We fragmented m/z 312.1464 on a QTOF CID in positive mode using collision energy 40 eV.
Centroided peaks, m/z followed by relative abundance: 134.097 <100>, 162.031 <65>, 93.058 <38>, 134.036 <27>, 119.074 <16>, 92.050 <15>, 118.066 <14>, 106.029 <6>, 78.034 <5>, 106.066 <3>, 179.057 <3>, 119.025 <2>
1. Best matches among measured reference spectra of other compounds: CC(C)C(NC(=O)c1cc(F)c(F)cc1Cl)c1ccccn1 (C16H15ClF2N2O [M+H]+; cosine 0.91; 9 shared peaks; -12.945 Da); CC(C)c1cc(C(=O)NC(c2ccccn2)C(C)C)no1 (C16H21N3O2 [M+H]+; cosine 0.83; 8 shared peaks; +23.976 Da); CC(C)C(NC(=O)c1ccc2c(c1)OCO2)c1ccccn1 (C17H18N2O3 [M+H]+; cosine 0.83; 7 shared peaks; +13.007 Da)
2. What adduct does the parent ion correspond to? [M+H]+
3. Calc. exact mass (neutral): 311.1382
4. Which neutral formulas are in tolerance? C14H22N3O3P (-2.4 ppm), C16H17N5O2 (+2.9 ppm), C13H23F2NO3S (+7.9 ppm); 28 CHNOPSFCl formulas within 10 ppm
5. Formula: C16H17N5O2
6. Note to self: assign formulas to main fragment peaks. 162.031 C7H4N3O2+, 134.097 C9H12N+, 134.036 C6H4N3O+, 119.074 C8H9N+, 118.066 C8H8N+, 93.058 C6H7N+, 92.050 C6H6N+, 78.034 C5H4N+
7. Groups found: amide, pyridine
8. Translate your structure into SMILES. CCCC(NC(=O)c1ccc2n[nH]c(=O)n2c1)c1ccccn1
